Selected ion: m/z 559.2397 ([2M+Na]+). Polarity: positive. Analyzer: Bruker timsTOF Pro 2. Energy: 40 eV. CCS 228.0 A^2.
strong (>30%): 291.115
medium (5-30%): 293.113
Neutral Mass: 268.1245
Formula: C13H20N2O2S
Precursor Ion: C26H40N4NaO4S2+
